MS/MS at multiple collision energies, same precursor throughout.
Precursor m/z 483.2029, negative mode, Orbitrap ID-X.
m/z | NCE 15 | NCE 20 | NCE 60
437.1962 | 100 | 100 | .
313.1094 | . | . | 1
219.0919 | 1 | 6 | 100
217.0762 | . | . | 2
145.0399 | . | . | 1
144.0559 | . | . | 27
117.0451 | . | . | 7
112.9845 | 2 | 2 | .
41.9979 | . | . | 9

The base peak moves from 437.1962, C27H25N4O2-, at the lowest energy to 219.0919, C15H11N2-, at the highest.
{"adduct": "[M+HCOO]-", "fragments": "437.1962 C27H25N4O2-; 219.0919 C15H11N2-", "formula": "C27H26N4O2", "smiles": "COCCn1cc(C(=O)NC(Cc2ccccc2)c2nc3ccccc3[nH]2)c2ccccc21"}
